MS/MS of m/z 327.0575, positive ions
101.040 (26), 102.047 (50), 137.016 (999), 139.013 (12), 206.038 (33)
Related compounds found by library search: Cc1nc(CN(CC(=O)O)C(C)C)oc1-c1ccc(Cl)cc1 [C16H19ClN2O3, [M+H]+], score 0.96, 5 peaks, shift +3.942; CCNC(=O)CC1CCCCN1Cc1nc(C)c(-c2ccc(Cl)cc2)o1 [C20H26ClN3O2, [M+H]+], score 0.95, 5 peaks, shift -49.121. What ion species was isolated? [M+H]+. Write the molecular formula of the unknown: C14H15ClN2O3S. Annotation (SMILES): Cc1nc(CN2CCCS2(=O)=O)oc1-c1ccc(Cl)cc1. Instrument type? Bruker timsTOF Pro 2. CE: 40 eV.
